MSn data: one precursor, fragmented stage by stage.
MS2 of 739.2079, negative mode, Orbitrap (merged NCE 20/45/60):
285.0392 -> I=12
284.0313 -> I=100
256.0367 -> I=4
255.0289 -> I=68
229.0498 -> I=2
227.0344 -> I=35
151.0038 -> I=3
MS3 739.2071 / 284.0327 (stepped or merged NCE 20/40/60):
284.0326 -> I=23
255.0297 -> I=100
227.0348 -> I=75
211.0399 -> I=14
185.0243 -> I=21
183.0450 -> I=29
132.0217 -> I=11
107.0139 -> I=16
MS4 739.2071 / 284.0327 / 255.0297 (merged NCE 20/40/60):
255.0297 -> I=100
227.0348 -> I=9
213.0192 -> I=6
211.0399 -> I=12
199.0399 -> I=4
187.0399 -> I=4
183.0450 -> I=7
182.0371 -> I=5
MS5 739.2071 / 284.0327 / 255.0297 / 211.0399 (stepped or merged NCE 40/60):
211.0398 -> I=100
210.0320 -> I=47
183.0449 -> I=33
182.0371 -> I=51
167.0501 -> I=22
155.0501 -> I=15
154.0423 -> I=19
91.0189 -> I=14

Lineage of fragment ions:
C33H39O19-, minus C18H31O13 gives C15H8O6-, minus CHO gives C14H7O5-, minus CO2 gives C13H7O3-
1. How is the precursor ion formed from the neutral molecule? [M-H]-
2. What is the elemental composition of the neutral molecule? C33H40O19
3. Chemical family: Flavonoid glycosides
4. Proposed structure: CC1OC(OCC2OC(Oc3c(-c4ccc(O)cc4)oc4cc(O)cc(O)c4c3=O)C(OC3OC(C)C(O)C(O)C3O)C(O)C2O)C(O)C(O)C1O
5. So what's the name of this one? Clitorin
6. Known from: Lysimachia nummularia, Lysimachia fortunei and 12 more
